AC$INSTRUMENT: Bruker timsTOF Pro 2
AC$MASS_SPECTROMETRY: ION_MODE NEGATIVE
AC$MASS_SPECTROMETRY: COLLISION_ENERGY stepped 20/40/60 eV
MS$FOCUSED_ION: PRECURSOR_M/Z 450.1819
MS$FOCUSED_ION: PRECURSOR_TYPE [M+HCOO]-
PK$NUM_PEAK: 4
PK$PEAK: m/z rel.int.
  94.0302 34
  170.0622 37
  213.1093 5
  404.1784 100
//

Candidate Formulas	C12H33ClN7O2PS (-1.4 ppm), C24H24FN3O2 (-3.8 ppm), C15H31Cl2F2N5O (-9.1 ppm); 106 CHNOPSFCl formulas within 10 ppm
Formula	C24H24FN3O2
Fragments	404.1784 C24H23FN3O2-, 94.0302 C5H4NO-
Smiles	O=C(NC1CCN(Cc2ccccc2F)CC1)c1cccc(Oc2ccncc2)c1
